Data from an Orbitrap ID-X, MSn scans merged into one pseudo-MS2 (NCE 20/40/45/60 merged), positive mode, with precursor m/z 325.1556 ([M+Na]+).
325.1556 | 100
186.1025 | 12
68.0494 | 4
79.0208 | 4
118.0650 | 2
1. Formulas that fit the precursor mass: C14H26N2O3S (-0.1 ppm), C14H23F5O (-1.7 ppm), C14H24ClFN4 (-3.2 ppm); 10 CHNOPSFCl formulas within 5 ppm
2. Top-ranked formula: C14H26N2O3S
3. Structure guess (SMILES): O=S(C)(=O)N1CCC(CNC(=O)C2C(C)(C)C2(C)C)C1
